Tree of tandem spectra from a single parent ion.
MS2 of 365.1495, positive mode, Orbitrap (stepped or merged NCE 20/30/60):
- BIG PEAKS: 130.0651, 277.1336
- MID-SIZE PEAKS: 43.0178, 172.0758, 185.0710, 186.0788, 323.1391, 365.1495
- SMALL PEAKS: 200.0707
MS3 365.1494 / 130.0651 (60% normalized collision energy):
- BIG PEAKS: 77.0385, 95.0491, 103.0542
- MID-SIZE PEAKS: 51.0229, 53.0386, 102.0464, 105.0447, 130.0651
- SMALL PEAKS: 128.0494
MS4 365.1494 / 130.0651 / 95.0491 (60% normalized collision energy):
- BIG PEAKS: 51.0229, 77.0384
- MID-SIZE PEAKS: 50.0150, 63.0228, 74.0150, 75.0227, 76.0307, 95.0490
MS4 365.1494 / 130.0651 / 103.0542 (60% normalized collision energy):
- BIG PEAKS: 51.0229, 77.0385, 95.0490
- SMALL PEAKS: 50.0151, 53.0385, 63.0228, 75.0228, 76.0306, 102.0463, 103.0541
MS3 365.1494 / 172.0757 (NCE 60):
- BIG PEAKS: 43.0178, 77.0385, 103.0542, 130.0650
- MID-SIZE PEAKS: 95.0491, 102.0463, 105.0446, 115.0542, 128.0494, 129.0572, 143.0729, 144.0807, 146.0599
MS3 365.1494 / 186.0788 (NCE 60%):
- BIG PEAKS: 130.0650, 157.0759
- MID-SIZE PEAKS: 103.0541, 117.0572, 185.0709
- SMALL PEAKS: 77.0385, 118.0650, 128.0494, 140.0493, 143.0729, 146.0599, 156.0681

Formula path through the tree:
C21H21N2O4+, minus C12H13NO4 gives C9H8N+, minus CHN gives C8H7+
C21H21N2O4+, minus C10H11NO3 gives C11H10NO+
C21H21N2O4+, minus C10H11O3 gives C11H10N2O+
adduct: [M+H]+
formula: C21H20N2O4
smiles: CC(=O)c1cn(CC(=O)NC(Cc2ccccc2)C(=O)O)c2ccccc12
name: EiM08-11072
